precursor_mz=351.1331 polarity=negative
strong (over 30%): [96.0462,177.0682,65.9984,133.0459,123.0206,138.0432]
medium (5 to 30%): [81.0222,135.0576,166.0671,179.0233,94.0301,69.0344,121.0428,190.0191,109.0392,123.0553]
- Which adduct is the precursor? [M-H]-
- neutral_monoisotopic_mass: 352.1399
- Assigned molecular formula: C18H19F3N2O2
- Structure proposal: Cc1onc(C)c1C(=O)NC1CCCC1c1ccccc1C(F)(F)F
- Which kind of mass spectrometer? Bruker timsTOF Pro 2
- Collision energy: 60 eV
- CCS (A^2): 178.6
